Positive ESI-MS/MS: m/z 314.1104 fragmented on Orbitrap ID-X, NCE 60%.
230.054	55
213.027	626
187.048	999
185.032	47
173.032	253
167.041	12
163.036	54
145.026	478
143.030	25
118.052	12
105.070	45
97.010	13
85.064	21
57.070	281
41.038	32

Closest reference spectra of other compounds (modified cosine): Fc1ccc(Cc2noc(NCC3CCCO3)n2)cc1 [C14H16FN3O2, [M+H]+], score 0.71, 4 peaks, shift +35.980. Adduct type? [M+H]+. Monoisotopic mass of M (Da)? 313.1038. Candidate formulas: C11H18ClF6N (-0.2 ppm), C14H14F3N3O2 (-2.2 ppm), C9H20N3O7P (-2.4 ppm), C9H17F2N5O3S (+3.5 ppm); 22 CHNOPSFCl formulas within 5 ppm. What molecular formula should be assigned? C14H14F3N3O2. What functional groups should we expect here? amide; benzene ring; trifluoromethyl. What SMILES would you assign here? CCCCC(=O)Nc1nnc(-c2ccc(C(F)(F)F)cc2)o1.
